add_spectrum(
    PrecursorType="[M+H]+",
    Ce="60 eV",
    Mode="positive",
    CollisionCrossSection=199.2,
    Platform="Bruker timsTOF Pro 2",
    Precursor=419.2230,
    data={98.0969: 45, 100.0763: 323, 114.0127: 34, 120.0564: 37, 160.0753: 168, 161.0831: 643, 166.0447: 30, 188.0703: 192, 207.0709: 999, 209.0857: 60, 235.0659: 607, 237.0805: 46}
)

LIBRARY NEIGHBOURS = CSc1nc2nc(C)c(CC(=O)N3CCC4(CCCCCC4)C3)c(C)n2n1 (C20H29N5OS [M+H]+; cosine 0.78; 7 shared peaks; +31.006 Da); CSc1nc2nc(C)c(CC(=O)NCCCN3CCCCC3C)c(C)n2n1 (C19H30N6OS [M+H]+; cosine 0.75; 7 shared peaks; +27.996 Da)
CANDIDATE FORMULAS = C15H34N2O11 (-1.3 ppm), C20H30N6O2S (+1.5 ppm), C16H36ClFN4O3S (-5.6 ppm); 109 CHNOPSFCl formulas within 10 ppm
FORMULA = C20H30N6O2S
PRECURSOR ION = C20H31N6O2S+
FRAGMENTS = 237.0805 C10H13N4OS+; 235.0659 C10H11N4OS+; 209.0857 C9H13N4S+; 207.0709 C9H11N4S+; 161.0831 C8H9N4+; 100.0763 C5H10NO+; 98.0969 C6H12N+
DIAGNOSTIC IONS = 100.0763 = methylene-morpholinium
SMILES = Cc1c(CC(=O)N2CCCC(CN3CCOCC3)C2)c(C)nc2nc(SC)nn12
